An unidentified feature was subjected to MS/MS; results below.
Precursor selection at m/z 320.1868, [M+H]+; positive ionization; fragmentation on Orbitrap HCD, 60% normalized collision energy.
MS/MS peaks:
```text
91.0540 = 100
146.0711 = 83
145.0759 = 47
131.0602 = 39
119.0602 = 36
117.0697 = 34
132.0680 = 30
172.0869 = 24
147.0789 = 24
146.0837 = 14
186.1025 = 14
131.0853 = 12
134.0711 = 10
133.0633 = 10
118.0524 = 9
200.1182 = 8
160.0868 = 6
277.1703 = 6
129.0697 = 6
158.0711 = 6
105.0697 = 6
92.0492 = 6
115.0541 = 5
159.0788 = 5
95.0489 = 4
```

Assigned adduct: [M+H]+. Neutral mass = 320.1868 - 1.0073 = 319.1795 Da.
Q: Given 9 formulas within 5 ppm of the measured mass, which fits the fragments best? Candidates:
C19H21N5 -0.5 ppm, 99%
C11H25N7O2S +1.5 ppm, 21%
C18H25NO4 +3.7 ppm, 32%
C16H22FN5O -4.1 ppm, 100%
Result: C19H21N5 (-0.5 ppm, RDBE 12). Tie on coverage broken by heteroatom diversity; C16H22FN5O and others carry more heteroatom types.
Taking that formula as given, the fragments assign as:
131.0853 C10H11+, loss of C9H11N5
129.0697 C10H9+, loss of C9H13N5
117.0697 C9H9+, loss of C10H13N5
115.0541 C9H7+, loss of C10H15N5
105.0697 C8H9+, loss of C11H13N5
91.0540 C7H7+, loss of C12H15N5; benzyl/tropylium
Cleaved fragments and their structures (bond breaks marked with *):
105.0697 *C(*)Cc1ccccc1
91.0540 *Cc1ccccc1
Solution: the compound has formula C19H21N5 and SMILES c1ccc(CC2CCN(c3nnnn3-c3ccccc3)CC2)cc1.
